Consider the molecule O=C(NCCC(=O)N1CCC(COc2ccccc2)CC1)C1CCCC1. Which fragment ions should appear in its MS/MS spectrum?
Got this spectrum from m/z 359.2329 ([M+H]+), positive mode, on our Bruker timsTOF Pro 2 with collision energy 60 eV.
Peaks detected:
m/z;Intensität
246.150;13
192.139;20
133.065;6
114.092;9
107.050;34
98.097;100
97.065;22
96.081;8
81.070;14
79.055;17
77.039;21
69.070;75
CCS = 199.1
